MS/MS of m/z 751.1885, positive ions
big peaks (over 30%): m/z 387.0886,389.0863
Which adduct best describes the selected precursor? [2M+Na]+
Identify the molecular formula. C18H18ClFN2O3
Precursor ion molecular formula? C36H36Cl2F2N4NaO6+
How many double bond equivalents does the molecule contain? 10
Which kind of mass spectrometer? Bruker timsTOF Pro 2
Collision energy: 20/40/60 eV combined
Collision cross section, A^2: 251.0
